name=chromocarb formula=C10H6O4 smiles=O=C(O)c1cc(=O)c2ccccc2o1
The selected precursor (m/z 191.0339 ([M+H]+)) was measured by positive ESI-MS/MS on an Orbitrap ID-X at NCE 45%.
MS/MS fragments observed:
| m/z | rel. int. | ion |
|---|---|---|
| 51.0227 | 3 |  |
| 53.0383 | 5 |  |
| 68.9968 | 9 |  |
| 77.0382 | 12 | C6H5+ |
| 91.0539 | 31 |  |
| 95.0488 | 100 |  |
| 103.0539 | 3 | C8H7+ |
| 121.0282 | 10 |  |
| 147.0439 | 30 | C9H7O2+ |
| 163.0389 | 3 | C9H7O3+ |
| 191.0340 | 22 | C10H7O4+ |
